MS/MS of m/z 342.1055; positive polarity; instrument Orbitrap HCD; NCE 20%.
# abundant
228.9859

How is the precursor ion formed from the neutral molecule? [M+H]+. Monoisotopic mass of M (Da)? 341.0990. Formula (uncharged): C16H24BrNO2. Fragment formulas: 228.9859 C9H10BrO2+. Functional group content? methoxy; secondary amine; benzene ring; aryl bromide. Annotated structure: c1(OC)cc(OC)c(CNC2CCCCCC2)cc1Br.
